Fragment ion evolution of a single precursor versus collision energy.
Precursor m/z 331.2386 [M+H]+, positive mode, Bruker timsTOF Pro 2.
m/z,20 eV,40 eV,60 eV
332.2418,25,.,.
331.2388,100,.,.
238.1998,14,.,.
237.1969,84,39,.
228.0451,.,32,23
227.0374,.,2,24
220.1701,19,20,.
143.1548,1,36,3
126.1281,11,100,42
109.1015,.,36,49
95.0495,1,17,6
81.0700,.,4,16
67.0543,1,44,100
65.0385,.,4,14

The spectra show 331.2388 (C20H31N2O2+) as the strongest signal at low energy, with 67.0543 (C5H7+) taking its place at high energy.
What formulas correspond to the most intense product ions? 237.1969 C14H25N2O+; 220.1701 C14H22NO+; 143.1548 C8H19N2+; 126.1281 C8H16N+; 109.1015 C8H13+; 95.0495 C6H7O+; 81.0700 C6H9+; 67.0543 C5H7+. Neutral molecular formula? C20H30N2O2. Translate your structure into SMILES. O=C(NCC1CCC(CNC(=O)C2CC=CC2)CC1)C1CC=CC1.
